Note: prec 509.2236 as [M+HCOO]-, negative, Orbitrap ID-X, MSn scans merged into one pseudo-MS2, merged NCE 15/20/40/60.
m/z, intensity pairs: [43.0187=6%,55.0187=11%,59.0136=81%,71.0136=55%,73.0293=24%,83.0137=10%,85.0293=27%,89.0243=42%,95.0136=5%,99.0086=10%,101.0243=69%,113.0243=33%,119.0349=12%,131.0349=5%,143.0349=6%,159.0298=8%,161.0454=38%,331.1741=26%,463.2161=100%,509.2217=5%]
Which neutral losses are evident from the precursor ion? CH2O2 (formic acid from the adduct) to 463.2161
Chemical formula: C21H36O11
Candidate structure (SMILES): CC12CCC(C(OC3OC(COC4OCC(O)(CO)C4O)C(O)C(O)C3O)C1)C(C)(C)O2
